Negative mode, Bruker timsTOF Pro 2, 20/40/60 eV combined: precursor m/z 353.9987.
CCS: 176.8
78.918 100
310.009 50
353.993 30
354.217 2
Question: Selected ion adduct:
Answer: [M-H]-
Question: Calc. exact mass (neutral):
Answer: 355.0055
Question: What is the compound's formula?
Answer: C14H14BrNO5
Question: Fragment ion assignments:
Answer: 310.009 C13H13BrNO3-; 78.918 Br-
Question: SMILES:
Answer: O=C(O)C1CCCN(C(=O)c2cc3c(cc2Br)OCO3)C1
